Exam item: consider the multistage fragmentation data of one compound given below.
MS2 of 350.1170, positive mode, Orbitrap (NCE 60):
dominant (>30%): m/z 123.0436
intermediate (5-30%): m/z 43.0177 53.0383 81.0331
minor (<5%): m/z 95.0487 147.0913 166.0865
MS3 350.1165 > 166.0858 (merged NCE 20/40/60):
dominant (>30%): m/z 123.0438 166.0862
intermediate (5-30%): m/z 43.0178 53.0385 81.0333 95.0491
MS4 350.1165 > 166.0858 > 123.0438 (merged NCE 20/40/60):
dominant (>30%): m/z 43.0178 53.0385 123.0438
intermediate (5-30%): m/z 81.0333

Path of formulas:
C16H20N3O4S+ -(C7H8N2O2S)-> C9H12NO2+ -(C2H5N)-> C7H7O2+
Question: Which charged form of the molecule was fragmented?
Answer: [M+H]+
Question: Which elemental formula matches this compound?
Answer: C16H19N3O4S
Question: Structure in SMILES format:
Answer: o1c(C)cc(C(=O)NCCN2c3ccccc3N(C)S2(=O)=O)c1C
